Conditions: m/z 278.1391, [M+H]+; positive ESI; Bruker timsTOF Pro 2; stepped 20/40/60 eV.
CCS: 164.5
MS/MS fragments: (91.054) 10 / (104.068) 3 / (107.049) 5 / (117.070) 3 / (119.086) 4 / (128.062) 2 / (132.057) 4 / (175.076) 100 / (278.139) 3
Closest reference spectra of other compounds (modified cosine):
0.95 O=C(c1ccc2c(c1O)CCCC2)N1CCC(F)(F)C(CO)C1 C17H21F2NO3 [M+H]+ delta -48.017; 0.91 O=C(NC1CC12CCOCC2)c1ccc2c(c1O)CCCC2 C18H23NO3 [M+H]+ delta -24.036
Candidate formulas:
C15H19NO4 (+1.5 ppm), C8H16F5N5 (-2.8 ppm), C10H20ClN5O2 (+4.6 ppm), C13H24FNS2 (-5.8 ppm); 15 CHNOPSFCl formulas within 10 ppm
Formula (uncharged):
C15H19NO4
Give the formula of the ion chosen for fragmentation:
C15H20NO4+
What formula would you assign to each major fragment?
175.076 C11H11O2+; 132.057 C9H8O+; 119.086 C9H11+; 107.049 C7H7O+; 91.054 C7H7+
Q: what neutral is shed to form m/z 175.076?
C4H9NO2
Proposed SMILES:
COC(=O)CCNC(=O)c1cc2c(cc1O)CCCC2
Library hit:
methyl 3-[(3-hydroxy-5,6,7,8-tetrahydronaphthalen-2-yl)formamido]propanoate
